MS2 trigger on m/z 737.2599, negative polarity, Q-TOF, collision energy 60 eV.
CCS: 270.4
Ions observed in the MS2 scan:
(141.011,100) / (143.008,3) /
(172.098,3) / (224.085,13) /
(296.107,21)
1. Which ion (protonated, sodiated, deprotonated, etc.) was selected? [2M-H]-
2. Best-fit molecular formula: C18H24ClNO5
3. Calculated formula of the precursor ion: C36H47Cl2N2O10-
4. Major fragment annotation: 296.107 C15H19ClNO3-; 224.085 C12H15ClNO-; 141.011 C7H6ClO-
5. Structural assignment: c1(C)cc(Cl)ccc1OC(C)C(=O)N(CCC(=O)O)C1CCOCC1
6. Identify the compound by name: 3-[2-(4-chloro-2-methylphenoxy)-N-(oxan-4-yl)propanamido]propanoic acid
